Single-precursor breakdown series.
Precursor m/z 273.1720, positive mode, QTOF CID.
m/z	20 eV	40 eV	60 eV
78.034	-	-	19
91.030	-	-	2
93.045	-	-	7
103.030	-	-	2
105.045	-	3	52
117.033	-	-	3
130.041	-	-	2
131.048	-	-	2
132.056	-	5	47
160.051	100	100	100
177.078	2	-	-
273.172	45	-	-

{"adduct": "[M+H]+", "formula": "C15H20N4O", "smiles": "Cc1ccn2ncc(C(=O)N3C(C)CCC3(C)C)c2n1"}
